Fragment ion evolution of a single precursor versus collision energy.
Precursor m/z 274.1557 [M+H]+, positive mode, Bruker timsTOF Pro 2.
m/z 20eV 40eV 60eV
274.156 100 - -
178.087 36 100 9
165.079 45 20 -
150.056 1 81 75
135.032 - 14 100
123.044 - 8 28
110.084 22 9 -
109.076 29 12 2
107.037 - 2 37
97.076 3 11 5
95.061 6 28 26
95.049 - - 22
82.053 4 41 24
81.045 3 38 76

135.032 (C7H5NO2+) becomes the base peak at high energy, while 274.156 (C15H20N3O2+) holds that role at low energy.
FRAGMENTS	178.087 C10H12NO2+, 165.079 C9H11NO2+, 150.056 C8H8NO2+, 135.032 C7H5NO2+, 123.044 C7H7O2+, 110.084 C6H10N2+, 109.076 C6H9N2+, 107.037 C6H5NO+
FORMULA	C15H19N3O2
SMILES	N1(Cc2ccnn2CC)CCOc2ccc(OC)cc21
